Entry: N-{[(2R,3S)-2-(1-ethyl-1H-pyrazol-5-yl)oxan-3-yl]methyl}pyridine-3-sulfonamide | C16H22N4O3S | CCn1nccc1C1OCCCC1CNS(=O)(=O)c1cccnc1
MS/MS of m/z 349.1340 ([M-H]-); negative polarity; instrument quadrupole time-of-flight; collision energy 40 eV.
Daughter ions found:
Strong: [141.9968 [C5H4NO2S-],157.0077 [C5H5N2O2S-],349.1331 [C16H21N4O3S-]]
Medium: [78.0341 [C5H4N-],83.0497 [C5H7O-],93.0448 [C5H5N2-],95.0611 [C5H7N2-],121.0767 [C7H9N2-],133.0769 [C8H9N2-],149.1081 [C9H13N2-],151.0881 [C8H11N2O-]]
Weak: [67.0291 [C3H3N2-],171.0241]
CCS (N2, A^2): 191.9
